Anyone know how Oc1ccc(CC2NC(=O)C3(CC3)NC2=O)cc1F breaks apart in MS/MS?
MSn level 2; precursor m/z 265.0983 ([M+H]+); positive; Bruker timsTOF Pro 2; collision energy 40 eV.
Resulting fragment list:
77.0394   13%; 103.0548   5% (C8H7+); 105.0340   9% (C7H5O+); 106.0656   8% (C7H8N+); 109.0453   28% (C7H6F+)
113.0714   9% (C5H9N2O+); 116.0500   5% (C8H6N+); 123.0568   7%; 125.0402   100% (C7H6FO+); 134.0602   9% (C8H8NO+)
137.0403   14% (C8H6FO+); 140.0585   11% (C6H8N2O2+); 154.0670   25% (C8H9FNO+); 177.0589   9% (C10H8FNO+); 192.0824   6% (C11H11FNO+)
